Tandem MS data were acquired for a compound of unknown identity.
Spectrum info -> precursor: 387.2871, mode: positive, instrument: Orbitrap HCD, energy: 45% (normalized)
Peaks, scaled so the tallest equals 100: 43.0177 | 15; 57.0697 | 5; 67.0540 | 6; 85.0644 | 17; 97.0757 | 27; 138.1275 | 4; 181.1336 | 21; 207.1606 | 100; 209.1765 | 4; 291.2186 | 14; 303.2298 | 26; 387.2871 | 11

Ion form [M+H]+; neutral M computed as 387.2871 - 1.0073 = 386.2798.
Exam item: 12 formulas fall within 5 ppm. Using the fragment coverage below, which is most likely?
C21H34N6O +1.1 ppm, 100%
C18H35FN6O2 -1.9 ppm, 83%
C19H39N4O2P -3.2 ppm, 94%
C20H39ClN4O -3.7 ppm, 42%
Formula C21H34N6O matches the most product ion signal (+1.1 ppm, 8 rings plus double bonds).
Top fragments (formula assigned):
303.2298 C16H27N6+, loss of C5H8O
207.1606 C11H19N4+, loss of C10H16N2O
97.0757 C5H9N2+, loss of C16H26N4O
85.0644 C5H9O+, loss of C16H26N6
43.0177 C2H3O+, loss of C19H32N6
Candidate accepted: Cc1cc(C)n(Cc2nnc(N3CCC(C(C)(C)C)C3)n2CC2CCCO2)n1, C21H34N6O.
